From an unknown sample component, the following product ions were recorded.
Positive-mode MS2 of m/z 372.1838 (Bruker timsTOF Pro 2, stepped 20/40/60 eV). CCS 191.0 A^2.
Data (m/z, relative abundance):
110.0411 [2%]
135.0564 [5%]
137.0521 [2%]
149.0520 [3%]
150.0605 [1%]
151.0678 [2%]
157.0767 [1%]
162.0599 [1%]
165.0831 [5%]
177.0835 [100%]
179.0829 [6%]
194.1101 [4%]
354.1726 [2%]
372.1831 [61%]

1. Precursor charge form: [M+H]+
2. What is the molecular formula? C19H22FN5O2
3. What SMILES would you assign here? CC1Cc2c(C(=O)NCCc3nc4c(F)cccc4n3C)n[nH]c2C(C)O1
